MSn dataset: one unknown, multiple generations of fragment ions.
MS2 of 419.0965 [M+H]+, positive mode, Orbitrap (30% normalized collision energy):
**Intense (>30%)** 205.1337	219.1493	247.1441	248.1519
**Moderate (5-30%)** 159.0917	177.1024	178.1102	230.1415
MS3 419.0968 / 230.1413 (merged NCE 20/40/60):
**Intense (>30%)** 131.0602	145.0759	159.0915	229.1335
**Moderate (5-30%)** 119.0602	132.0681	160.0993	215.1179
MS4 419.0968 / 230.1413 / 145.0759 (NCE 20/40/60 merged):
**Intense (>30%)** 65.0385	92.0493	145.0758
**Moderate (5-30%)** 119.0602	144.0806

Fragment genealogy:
C20H24BrN2O3+, minus C6H6BrO2 gives C14H18N2O+, minus C5H9O gives C9H9N2+
Q: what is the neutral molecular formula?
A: C20H23BrN2O3
Q: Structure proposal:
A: CC(C)(Oc1ccc(Br)cc1)C(=O)Nc1ccccc1N1CCOCC1
